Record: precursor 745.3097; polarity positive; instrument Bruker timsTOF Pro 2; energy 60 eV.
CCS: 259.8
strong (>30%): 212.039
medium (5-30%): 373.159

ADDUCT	[2M+H]+
NEUTRAL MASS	372.1508
FORMULA	C20H24N2O3S
GROUPS	amide, sulfonamide, benzene ring, piperidine
SMILES	C1CCCN(C(=O)c2cc(S(N)(=O)=O)cc(C)c2C)C1c1ccccc1
